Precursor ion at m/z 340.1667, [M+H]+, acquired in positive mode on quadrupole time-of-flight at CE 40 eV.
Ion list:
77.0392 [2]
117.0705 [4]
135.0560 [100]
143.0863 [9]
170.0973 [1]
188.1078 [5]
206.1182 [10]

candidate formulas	C17H26NO4P (-1.5 ppm), C19H21N3O3 (+3.3 ppm), C11H26ClN7OS (-4.1 ppm), C14H27F2N3S2 (-6.0 ppm), C16H23ClFN5 (-9.4 ppm); 44 CHNOPSFCl formulas within 10 ppm
formula	C19H21N3O3
smiles	O=C(O)c1ccccc1C1CCN(C(=O)c2n[nH]c3c2CCC3)CC1
name	2-(1-{1H,4H,5H,6H-cyclopenta[c]pyrazole-3-carbonyl}piperidin-4-yl)benzoic acid
